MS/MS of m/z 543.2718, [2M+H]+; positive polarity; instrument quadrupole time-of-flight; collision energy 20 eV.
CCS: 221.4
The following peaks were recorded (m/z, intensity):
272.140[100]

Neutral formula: C15H17N3O2.
